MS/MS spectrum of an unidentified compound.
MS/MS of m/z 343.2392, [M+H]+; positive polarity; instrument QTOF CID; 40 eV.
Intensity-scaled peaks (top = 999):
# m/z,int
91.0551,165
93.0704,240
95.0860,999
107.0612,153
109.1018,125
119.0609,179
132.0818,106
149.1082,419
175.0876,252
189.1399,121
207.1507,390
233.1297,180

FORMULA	C21H30N2O2
SMILES	CC1CN(c2ccccc2NC(=O)CC(C2CC2)C2CC2)CC(C)O1
